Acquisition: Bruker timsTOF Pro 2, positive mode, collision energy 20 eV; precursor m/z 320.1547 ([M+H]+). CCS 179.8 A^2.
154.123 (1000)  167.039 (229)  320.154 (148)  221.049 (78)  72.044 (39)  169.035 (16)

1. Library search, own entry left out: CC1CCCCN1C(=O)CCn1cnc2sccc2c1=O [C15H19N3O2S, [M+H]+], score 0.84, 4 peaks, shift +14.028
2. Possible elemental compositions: C10H16F3N9 (-2.0 ppm), C15H21N5OS (+2.3 ppm), C13H23FN3O3P (+4.1 ppm); 32 CHNOPSFCl formulas within 10 ppm
3. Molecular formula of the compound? C15H21N5OS
4. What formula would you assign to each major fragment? 221.049 C9H9N4OS+; 167.039 C6H7N4S+; 154.123 C9H16NO+; 72.044 C3H6NO+
5. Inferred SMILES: Cn1ncc2c(SCCC(=O)NC3CCCCC3)ncnc21
6. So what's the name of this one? N-cyclohexyl-3-({1-methyl-1H-pyrazolo[3,4-d]pyrimidin-4-yl}sulfanyl)propanamide
